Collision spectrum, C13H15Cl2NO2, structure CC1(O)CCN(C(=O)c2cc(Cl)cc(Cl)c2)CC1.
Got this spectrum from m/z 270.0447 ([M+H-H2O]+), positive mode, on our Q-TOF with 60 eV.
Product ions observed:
74.015:9[C6H2+] 77.039:3[C6H5+] 79.054:6[C6H7+] 81.070:3[C6H9+] 108.985:62[C6H2Cl+] 144.961:100[C6H3Cl2+]
